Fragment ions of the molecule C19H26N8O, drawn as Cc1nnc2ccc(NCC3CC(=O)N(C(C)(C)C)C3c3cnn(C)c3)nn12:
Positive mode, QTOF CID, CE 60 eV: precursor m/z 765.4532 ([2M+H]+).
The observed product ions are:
(162.0779, 121)|(228.0871, 20)|(327.1690, 129)|(383.2310, 999)
